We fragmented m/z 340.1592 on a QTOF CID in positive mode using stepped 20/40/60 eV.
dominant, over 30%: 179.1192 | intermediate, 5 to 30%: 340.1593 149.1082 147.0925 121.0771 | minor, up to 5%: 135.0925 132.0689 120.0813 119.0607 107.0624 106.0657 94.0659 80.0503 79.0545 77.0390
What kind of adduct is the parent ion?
[M+H]+
Monoisotopic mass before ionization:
339.1507
Precursor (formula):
C15H20F2N5O2+
Identify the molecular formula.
C15H19F2N5O2
Anyone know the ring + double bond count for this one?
8
Structural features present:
amide; methoxy; pyrazole
Top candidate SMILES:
COCCn1ncc2c1C(NC(=O)c1ccnn1C(F)F)CCC2
